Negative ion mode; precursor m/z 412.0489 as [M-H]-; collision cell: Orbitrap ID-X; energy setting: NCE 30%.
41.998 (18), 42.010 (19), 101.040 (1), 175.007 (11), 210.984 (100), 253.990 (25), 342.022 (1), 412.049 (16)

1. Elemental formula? C18H13Cl2N7O
2. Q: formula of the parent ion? C18H12Cl2N7O-
3. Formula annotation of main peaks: 253.990 C10H6Cl2N3O-, 210.984 C9H5Cl2N2-, 175.007 C9H4ClN2-, 41.998 CNO-
4. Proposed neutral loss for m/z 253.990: C8H6N4
5. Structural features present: amide; benzene ring; pyrazole; aryl chloride
6. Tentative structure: O=C(NC(c1ccccc1)c1nn[nH]n1)c1ccn(-c2ccc(Cl)cc2Cl)n1
